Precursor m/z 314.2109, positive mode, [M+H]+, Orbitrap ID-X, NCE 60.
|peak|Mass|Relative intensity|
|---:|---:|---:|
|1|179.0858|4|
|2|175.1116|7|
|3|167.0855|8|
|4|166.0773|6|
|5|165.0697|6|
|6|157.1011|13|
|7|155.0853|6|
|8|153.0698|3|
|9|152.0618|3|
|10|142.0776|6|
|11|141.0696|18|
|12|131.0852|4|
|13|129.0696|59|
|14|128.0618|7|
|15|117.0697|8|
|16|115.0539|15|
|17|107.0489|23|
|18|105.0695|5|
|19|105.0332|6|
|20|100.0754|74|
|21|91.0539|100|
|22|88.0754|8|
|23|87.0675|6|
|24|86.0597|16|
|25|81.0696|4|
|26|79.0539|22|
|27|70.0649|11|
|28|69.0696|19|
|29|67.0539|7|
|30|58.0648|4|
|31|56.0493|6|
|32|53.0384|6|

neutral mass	313.2042
candidate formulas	C10H25F2N7O2 (-0.5 ppm), C20H27NO2 (-1.8 ppm), C12H29ClFN5O (-2.7 ppm), C13H24FN7O (+3.2 ppm); 9 CHNOPSFCl formulas within 5 ppm
formula	C20H27NO2
fragments	129.0696 C10H9+, 100.0754 C5H10NO+, 91.0539 C7H7+
rdbe	8
groups	alcohol; tertiary amine; benzene ring; morpholine; alkyne
smiles	OC(CC#CCN1CCOCC1)(c1ccccc1)C1CCCC1
